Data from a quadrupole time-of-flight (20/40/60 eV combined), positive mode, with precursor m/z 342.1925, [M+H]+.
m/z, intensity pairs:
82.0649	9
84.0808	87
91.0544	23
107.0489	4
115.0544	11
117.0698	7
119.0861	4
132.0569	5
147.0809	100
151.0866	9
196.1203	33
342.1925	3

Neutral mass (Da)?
341.1852
Give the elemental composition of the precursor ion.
C18H24N5O2+
What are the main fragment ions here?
196.1203 C8H14N5O+, 147.0809 C10H11O+, 132.0569 C7H6N3+, 117.0698 C9H9+, 115.0544 C9H7+, 91.0544 C7H7+, 84.0808 C5H10N+, 82.0649 C5H8N+
Assign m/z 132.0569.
C7H6N3+
The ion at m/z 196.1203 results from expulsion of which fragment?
C10H10O
Which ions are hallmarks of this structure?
91.0544 = benzyl/tropylium, 84.0808 = tetrahydropyridinium (piperidine type)
MolecularFormula:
C18H23N5O2
Hydrogen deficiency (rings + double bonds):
10
Identify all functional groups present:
amide, methoxy, secondary amine, benzene ring, piperidine
Proposed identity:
N-(4-methoxy-2,3-dihydro-1H-inden-1-yl)-1-(piperidin-4-yl)-1H-1,2,3-triazole-4-carboxamide
Q: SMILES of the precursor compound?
COc1cccc2c1CCC2NC(=O)c1cn(C2CCNCC2)nn1
